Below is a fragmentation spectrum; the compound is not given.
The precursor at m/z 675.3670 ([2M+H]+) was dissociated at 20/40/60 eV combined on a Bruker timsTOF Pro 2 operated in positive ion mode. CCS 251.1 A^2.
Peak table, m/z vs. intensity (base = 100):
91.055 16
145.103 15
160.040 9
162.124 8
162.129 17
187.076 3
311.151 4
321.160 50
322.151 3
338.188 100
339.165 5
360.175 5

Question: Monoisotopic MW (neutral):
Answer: 337.1790
Question: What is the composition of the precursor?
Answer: C40H47N6O4+
Question: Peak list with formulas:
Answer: 338.188 C20H24N3O2+; 321.160 C20H21N2O2+; 162.129 C11H16N+; 145.103 C11H13+; 91.055 C7H7+
Question: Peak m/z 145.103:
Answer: C11H13+
Question: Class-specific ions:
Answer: 91.055 = benzyl/tropylium
Question: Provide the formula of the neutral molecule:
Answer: C20H23N3O2
Question: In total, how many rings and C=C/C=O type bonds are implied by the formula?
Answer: 11
Question: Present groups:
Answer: amide; urea; benzene ring
Question: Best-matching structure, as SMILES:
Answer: NC(=O)c1cccc(CNC(=O)NCC2(c3ccccc3)CCC2)c1
Question: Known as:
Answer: 3-[({[(1-phenylcyclobutyl)methyl]carbamoyl}amino)methyl]benzamide
